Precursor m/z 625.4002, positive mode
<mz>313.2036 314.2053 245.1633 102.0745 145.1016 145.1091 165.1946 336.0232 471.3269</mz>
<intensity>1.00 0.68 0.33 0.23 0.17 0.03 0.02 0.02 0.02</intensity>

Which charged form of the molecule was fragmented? [2M+H]+
Monoisotopic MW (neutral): 312.1950
Elemental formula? C18H24N4O
Major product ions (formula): 313.2036 C18H25N4O+; 245.1633 C15H21N2O+; 145.1016 C11H13+
What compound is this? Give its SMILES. C(CNC(=O)NC1c2cc(C)ccc2CC1C)Cn1ccnc1
Which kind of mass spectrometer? Bruker timsTOF Pro 2
Energy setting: stepped 20/40/60 eV
CCS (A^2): 236.3
